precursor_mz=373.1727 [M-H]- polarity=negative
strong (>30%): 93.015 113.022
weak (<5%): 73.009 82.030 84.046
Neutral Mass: 374.1806
Candidate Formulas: C21H24F2N2O2 (-1.6 ppm), C16H27F5N2S (-4.1 ppm), C21H27FN2OS (-7.6 ppm), C14H27ClN8S (+8.5 ppm); 74 CHNOPSFCl formulas within 10 ppm
Formula: C21H24F2N2O2
Smiles: CC(C)C(NC(=O)CCCNC(=O)c1ccc(F)cc1F)c1ccccc1
Instrument: Bruker timsTOF Pro 2
Collision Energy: 40 eV
Ccs: 189.8
